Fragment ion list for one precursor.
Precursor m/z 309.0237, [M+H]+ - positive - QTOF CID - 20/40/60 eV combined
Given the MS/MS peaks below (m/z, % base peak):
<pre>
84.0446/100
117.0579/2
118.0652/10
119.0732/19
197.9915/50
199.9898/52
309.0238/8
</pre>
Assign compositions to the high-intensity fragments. 197.9915 C8H9BrN+, 119.0732 C8H9N+, 118.0652 C8H8N+, 84.0446 C4H6NO+
Which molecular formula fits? C13H13BrN2O2
Detected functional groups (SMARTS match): amide, lactam, benzene ring, aryl bromide
Predicted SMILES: O=C1CCC(C(=O)N2CCc3ccc(Br)cc32)N1
What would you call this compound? 5-(6-bromo-2,3-dihydro-1H-indole-1-carbonyl)pyrrolidin-2-one
